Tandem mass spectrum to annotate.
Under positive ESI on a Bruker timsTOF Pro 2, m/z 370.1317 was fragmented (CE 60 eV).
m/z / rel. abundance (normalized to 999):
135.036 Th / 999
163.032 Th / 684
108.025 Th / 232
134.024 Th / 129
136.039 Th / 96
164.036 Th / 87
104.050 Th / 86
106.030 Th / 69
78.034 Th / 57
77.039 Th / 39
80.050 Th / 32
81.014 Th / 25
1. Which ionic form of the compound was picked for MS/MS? [M+H]+
2. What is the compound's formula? C18H16FN5O3
3. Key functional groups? amide; benzene ring; pyrrolidine; imidazole; aryl fluoride
4. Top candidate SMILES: c1(C(=O)NC)ncoc1C1C2CC1N(C(=O)c1cc(F)cc3[nH]cnc13)C2
